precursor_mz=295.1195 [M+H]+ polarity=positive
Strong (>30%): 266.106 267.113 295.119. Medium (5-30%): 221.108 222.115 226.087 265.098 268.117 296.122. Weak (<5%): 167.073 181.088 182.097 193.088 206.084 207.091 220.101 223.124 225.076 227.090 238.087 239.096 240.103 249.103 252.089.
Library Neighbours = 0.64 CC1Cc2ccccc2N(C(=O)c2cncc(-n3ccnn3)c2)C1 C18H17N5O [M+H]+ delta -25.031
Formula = C16H14N4O2
Groups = carboxylic acid; benzene ring; pyridine
Smiles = Cc1c(C=Cc2cnnn2C)nc2ccccc2c1C(=O)O
Instrument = Bruker timsTOF Pro 2
Collision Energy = 20 eV
Ccs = 170.3
